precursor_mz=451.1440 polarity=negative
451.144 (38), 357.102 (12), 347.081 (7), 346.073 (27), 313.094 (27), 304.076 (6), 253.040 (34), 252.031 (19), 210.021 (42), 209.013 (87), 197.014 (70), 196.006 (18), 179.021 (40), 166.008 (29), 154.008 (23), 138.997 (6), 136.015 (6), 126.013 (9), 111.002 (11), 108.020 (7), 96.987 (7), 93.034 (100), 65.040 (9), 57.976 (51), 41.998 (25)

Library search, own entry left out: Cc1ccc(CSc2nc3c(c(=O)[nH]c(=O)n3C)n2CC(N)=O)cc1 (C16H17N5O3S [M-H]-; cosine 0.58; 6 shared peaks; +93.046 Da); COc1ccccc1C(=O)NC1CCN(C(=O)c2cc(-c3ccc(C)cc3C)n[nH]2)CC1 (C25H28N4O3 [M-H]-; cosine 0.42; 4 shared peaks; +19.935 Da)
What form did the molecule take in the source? [M-H]-
So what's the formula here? C23H24N4O4S
Annotation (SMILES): Cn1c(=O)[nH]c(=O)c2c1nc(SCCc1ccccc1)n2CC(O)COc1ccccc1
Name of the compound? 7-(2-hydroxy-3-phenoxypropyl)-3-methyl-8-[(2-phenylethyl)sulfanyl]-3,7-dihydro-1H-purine-2,6-dione
Which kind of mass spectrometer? Orbitrap ID-X, MSn scans merged into one pseudo-MS2
Which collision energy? merged NCE 20/30/40/60
